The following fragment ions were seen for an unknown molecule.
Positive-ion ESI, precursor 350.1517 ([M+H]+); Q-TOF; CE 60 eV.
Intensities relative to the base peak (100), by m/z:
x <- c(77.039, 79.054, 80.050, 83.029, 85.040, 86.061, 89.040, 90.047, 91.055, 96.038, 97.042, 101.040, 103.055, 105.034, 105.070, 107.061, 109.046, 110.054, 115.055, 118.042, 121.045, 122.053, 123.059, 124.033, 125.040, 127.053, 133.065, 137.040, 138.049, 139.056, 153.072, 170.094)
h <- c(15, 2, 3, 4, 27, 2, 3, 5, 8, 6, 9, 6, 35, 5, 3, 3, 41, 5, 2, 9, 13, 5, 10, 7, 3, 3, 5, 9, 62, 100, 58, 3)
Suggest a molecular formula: C17H20FN3O4. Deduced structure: COc1cccc(CCC(=O)NC2COCC2Oc2cn[nH]c2)c1F.
